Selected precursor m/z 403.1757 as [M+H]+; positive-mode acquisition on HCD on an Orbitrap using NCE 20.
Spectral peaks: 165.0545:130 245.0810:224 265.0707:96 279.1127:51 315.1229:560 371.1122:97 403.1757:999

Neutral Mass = 402.1679
Candidate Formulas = C14H28ClFN4O6 (+0.7 ppm), C22H26O7 (+1.4 ppm), C15H29ClF2N4O2S (+4.1 ppm), C18H25F3N4OS (-4.2 ppm), C23H27FO3S (+4.8 ppm); 65 CHNOPSFCl formulas within 5 ppm
Formula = C22H26O7
Fragments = 315.1229 C18H19O5+, 245.0810 C14H13O4+
Class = Furanocoumarins
Smiles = CC(C)(OC(=O)C(C)C)C1Oc2cc3oc(=O)ccc3cc2C1OC(=O)C(C)C
